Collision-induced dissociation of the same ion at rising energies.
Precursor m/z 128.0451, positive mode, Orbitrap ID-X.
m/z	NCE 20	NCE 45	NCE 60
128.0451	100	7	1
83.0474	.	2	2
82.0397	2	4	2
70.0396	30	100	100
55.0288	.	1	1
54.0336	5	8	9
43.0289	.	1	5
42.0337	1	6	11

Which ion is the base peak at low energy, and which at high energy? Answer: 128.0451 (C4H6N3O2+) and 70.0396 (C2H4N3+), respectively.
Which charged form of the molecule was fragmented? [M+H]+. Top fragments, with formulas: 70.0396 C2H4N3+. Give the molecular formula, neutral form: C4H5N3O2. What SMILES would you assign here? O=C(O)Cn1ccnn1.
